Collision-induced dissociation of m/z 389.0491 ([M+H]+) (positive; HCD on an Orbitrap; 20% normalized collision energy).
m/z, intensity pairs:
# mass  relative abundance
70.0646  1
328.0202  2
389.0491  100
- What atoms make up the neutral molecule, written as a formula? C18H17BrN2O3
- Structure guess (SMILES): COc1cc(Nc2ccnc3ccc(Br)cc23)cc(OC)c1OC
- Structure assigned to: SGC-GAK-1
